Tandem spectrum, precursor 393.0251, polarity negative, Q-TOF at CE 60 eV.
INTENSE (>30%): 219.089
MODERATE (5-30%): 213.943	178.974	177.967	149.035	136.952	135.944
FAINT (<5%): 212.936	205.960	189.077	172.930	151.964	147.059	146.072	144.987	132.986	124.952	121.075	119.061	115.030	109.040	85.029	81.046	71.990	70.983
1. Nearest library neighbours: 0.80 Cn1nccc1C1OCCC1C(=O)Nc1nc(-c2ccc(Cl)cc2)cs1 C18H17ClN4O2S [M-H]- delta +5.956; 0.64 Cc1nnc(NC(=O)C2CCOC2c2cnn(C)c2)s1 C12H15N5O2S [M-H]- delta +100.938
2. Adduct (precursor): [M-H]-
3. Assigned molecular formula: C16H15ClN4O2S2
4. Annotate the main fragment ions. 213.943 C7H3ClN2S2-; 178.974 C7H3N2S2-; 177.967 C7H2N2S2-; 149.035 C7H5N2O2-; 109.040 C5H5N2O-
5. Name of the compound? (2R,3R)-N-[4-(5-chlorothiophen-2-yl)-1,3-thiazol-2-yl]-2-(1-methyl-1H-pyrazol-5-yl)oxolane-3-carboxamide
6. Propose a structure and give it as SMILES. Cn1nccc1C1OCCC1C(=O)Nc1nc(-c2ccc(Cl)s2)cs1
